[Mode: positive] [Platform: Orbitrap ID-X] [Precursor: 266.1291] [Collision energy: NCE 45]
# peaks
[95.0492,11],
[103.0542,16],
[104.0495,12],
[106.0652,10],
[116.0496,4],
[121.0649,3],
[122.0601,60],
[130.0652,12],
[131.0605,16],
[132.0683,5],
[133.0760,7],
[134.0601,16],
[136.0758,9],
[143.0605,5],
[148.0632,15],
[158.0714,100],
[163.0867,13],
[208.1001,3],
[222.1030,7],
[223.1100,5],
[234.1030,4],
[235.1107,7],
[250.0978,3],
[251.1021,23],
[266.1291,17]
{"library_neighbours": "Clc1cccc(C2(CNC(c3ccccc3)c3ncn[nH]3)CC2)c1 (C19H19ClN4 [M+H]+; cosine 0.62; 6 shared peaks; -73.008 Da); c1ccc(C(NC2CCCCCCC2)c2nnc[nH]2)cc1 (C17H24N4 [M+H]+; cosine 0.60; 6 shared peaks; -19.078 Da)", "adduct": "[M+H]+", "candidate_formulas": "C8H17ClFN7 (+0.1 ppm), C16H15N3O (+1.2 ppm), C8H16F5N3O (+1.8 ppm), C8H19N5O3S (+3.6 ppm); 5 CHNOPSFCl formulas within 5 ppm", "formula": "C16H15N3O", "smiles": "COc1ccc(Nc2ccn(-c3ccccc3)n2)cc1"}
